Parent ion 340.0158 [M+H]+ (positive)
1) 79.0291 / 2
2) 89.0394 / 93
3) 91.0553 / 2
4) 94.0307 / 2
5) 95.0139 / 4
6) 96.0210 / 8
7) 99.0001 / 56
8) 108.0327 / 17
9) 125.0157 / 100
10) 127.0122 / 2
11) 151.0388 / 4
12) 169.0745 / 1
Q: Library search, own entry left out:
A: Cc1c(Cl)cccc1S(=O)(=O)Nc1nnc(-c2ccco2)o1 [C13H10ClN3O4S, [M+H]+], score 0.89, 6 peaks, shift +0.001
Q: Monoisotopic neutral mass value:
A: 339.0081
Q: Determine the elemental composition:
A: C13H10ClN3O4S
Q: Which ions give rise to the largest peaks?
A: 125.0157 C7H6Cl+; 89.0394 C7H5+
Q: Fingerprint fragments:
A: 125.0157 = chlorobenzyl
Q: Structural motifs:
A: sulfonamide; benzene ring; furan; aryl chloride
Q: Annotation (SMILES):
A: c1coc(-c2nnc(NS(=O)(=O)c3cc(C)ccc3Cl)o2)c1
Q: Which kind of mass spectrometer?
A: Bruker timsTOF Pro 2
Q: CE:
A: 60 eV
Q: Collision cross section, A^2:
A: 170.0
